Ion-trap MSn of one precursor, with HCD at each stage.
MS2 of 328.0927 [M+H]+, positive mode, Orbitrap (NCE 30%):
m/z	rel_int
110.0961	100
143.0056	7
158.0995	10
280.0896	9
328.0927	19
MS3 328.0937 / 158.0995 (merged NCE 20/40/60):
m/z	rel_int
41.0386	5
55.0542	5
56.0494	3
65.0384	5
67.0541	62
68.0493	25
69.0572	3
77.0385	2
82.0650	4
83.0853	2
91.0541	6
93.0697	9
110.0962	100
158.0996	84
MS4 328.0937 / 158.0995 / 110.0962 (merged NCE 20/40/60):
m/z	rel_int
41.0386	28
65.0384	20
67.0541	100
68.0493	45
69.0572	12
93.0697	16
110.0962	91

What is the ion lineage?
C16H20ClFNOS+, minus C8H4ClFO gives C8H16NS+, minus CH4S gives C7H12N+
{"formula": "C16H19ClFNOS", "smiles": "C(C(=O)N1C2CCC1CC(SC)C2)c1c(F)cccc1Cl"}
